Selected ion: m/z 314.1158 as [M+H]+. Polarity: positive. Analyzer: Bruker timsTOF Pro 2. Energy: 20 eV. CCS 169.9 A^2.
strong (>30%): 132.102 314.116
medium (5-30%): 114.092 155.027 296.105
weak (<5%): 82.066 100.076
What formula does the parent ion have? C15H21ClNO4+
Determine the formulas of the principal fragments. 155.027 C8H8ClO+, 132.102 C6H14NO2+, 114.092 C6H12NO+
Peak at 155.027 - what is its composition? C8H8ClO+
Elemental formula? C15H20ClNO4
Q: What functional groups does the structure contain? amide; alcohol; methoxy; benzene ring; pyrrolidine; aryl chloride
Any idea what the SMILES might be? COc1ccc(Cl)cc1CC(=O)N1CC(OC)CC1CO
